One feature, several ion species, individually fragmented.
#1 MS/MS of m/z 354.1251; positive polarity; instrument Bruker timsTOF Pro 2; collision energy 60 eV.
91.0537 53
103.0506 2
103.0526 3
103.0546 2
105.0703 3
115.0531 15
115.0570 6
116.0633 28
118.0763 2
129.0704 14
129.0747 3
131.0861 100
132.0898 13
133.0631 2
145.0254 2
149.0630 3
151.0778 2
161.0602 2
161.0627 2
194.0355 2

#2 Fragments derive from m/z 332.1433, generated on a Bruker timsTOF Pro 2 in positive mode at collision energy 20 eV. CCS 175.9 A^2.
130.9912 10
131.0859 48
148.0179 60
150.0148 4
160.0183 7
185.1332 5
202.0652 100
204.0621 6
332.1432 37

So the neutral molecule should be 331.1359 from 354.1251 as [M+Na]+, 331.1360 from 332.1433 as [M+H]+.
- Chemical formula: C17H21N3O2S
- Annotate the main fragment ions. from the [M+Na]+ precursor, 131.0861 C10H11+, 116.0633 C9H8+, 115.0531 C9H7+, 91.0537 C7H7+
- Give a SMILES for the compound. Cc1ccc2c(c1)CCC2NS(=O)(=O)c1cnn(C2CCC2)c1
